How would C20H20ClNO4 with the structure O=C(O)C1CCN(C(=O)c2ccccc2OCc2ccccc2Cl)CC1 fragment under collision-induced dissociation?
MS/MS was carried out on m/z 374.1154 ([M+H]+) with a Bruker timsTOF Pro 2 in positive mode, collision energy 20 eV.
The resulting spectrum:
High, > 30 %:
125.016 [C7H6Cl+], 245.037 [C14H10ClO2+], 374.117 [C20H21ClNO4+]
Mid, 5–30 %:
128.072 [C6H10NO2+], 130.087 [C6H12NO2+], 156.066 [C7H10NO3+], 254.095
Ion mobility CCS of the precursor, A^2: 183.2
